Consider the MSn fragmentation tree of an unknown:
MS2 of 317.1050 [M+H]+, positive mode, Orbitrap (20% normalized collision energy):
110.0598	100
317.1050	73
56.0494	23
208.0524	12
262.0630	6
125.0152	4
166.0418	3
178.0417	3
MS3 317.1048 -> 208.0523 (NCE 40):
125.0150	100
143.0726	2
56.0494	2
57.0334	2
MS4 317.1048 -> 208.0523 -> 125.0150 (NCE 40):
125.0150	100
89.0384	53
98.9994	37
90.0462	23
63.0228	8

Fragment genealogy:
C17H18ClN2O2+ -(C6H7NO)-> C11H11ClNO+ -(C4H5NO)-> C7H6Cl+
1. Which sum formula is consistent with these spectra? C17H17ClN2O2
2. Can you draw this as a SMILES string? Cc1cc(OC2CN(C(=O)Cc3ccc(Cl)cc3)C2)ccn1
